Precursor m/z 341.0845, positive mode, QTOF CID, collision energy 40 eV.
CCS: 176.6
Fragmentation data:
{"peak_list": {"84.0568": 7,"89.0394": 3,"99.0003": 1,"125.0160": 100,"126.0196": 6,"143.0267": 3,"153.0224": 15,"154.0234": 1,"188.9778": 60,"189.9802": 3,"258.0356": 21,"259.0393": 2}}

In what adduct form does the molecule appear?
[M+H]+
What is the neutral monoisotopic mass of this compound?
340.0761
Which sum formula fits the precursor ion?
C14H18ClN4O2S+
Main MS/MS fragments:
258.0356 C11H13ClNO2S+; 188.9778 C7H6ClO2S+; 153.0224 C5H5N4S+; 125.0160 C7H6Cl+; 84.0568 C3H6N3+
Which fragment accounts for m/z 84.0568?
C3H6N3+
To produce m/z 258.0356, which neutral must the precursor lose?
C3H5N3
Any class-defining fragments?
125.0160 = chlorobenzyl
Give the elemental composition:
C14H17ClN4O2S
How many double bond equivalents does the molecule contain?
8
What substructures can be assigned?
sulfonamide, benzene ring, pyrrolidine, aryl chloride
Which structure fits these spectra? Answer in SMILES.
Cc1ccc(S(=O)(=O)N2CCCC2c2nncn2C)cc1Cl
